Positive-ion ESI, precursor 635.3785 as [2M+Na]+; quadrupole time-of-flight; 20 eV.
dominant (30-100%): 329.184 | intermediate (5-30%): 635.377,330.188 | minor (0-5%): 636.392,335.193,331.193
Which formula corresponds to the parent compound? C17H26N2O3
Parent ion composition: C34H52N4NaO6+
What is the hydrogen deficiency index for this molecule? 6
